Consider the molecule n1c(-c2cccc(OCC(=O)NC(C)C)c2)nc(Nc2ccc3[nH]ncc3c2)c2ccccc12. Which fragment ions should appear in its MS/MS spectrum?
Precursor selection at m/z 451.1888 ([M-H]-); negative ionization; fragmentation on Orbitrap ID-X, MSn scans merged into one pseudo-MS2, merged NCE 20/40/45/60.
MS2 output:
320.093, 70
322.097, 52
322.108, 211 "C20H12N5-"
348.088, 121
350.103, 297 "C21H12N5O-"
351.111, 1000
352.119, 192 "C21H14N5O-"
451.187, 507 "C26H23N6O2-"
